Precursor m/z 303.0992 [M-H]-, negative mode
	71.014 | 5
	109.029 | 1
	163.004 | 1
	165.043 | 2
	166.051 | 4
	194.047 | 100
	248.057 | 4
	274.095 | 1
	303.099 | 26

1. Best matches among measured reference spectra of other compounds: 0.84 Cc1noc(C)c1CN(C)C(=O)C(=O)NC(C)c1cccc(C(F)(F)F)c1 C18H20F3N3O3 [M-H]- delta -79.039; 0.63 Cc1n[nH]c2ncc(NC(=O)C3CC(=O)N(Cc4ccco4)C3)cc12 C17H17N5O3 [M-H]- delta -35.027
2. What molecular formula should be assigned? C15H16N2O5
3. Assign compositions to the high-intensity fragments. 194.047 C9H8NO4-, 166.051 C8H8NO3-
4. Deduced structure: CCc1nocc1CN(C)C(=O)c1cc2c(cc1O)OCO2
5. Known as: N-[(3-ethyl-1,2-oxazol-4-yl)methyl]-6-hydroxy-N-methyl-1,3-dioxaindane-5-carboxamide
6. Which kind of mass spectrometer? Bruker timsTOF Pro 2
7. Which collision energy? 20 eV
8. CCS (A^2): 170.0
